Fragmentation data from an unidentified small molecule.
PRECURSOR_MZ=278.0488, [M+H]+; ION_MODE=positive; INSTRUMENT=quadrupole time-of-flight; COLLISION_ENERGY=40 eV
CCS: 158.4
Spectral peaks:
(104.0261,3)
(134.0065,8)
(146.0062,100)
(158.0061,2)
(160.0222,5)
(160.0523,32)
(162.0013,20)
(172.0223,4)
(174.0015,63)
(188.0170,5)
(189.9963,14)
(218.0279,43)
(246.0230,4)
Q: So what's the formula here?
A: C13H11NO4S
Q: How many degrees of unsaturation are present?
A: 9
Q: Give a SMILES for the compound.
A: O1CCOc2ccc(-c3csc(C(=O)OC)n3)cc21
